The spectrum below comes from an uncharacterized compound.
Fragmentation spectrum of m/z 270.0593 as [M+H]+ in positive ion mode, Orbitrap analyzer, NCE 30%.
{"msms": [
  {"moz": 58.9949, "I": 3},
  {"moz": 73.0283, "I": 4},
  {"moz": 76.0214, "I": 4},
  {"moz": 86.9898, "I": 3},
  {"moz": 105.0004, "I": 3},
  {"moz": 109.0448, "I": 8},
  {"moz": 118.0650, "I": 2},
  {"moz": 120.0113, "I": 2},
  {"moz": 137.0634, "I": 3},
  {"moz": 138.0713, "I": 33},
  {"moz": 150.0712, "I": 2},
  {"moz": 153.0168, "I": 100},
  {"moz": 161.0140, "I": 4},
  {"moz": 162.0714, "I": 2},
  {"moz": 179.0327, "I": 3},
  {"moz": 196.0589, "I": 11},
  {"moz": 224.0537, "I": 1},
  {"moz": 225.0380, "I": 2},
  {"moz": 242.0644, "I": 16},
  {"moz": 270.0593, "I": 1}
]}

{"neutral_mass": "269.0522", "fragments": "242.0644 C11H13FNO2S+, 196.0589 C10H11FNS+, 153.0168 C8H6FS+, 138.0713 C8H9FN+, 109.0448 C7H6F+", "diagnostic_ions": "109.0448 = fluorobenzyl", "formula": "C12H12FNO3S", "rdbe": "7", "smiles": "O=C(O)C1CSC(Cc2ccc(F)cc2)C(=O)N1"}
